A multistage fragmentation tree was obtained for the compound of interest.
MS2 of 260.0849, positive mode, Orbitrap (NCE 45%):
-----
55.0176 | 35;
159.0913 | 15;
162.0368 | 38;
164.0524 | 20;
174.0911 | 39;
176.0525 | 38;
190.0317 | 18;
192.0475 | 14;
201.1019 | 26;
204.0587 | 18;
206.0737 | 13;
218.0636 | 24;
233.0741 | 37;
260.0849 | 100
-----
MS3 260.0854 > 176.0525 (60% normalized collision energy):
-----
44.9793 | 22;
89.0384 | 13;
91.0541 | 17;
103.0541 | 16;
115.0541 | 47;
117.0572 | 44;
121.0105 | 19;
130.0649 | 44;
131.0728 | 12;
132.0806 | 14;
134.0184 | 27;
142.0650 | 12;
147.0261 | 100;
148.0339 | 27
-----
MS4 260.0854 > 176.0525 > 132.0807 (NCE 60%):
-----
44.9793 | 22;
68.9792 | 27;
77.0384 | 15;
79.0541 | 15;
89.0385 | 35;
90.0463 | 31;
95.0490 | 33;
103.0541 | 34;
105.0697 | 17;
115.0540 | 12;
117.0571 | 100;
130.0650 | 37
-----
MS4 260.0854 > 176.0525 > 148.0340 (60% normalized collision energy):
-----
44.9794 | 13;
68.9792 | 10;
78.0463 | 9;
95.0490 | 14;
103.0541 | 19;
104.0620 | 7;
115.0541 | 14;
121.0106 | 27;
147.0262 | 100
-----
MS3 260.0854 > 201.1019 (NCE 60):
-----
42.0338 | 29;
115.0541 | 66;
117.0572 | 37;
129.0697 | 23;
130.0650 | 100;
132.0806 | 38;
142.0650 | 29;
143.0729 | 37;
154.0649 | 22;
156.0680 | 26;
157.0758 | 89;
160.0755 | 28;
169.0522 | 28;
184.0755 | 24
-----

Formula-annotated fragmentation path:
C13H14N3OS+ -(CHNS)-> C12H13N2O+
1. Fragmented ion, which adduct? [M+H]+
2. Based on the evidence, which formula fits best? C13H13N3OS
3. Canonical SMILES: CN1C(=O)CCc2cc(-c3csc(N)n3)ccc21
